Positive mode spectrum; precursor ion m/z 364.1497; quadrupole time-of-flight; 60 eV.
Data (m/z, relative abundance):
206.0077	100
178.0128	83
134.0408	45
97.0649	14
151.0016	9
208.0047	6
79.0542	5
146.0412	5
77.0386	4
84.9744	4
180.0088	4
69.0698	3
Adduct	[M+H]+
Formula	C18H22FN3O2S
Smiles	CN(C)C1(CNC(=O)c2csc(-c3ccc(F)cc3)n2)CCOCC1
Name	N-{[4-(dimethylamino)oxan-4-yl]methyl}-2-(4-fluorophenyl)-1,3-thiazole-4-carboxamide
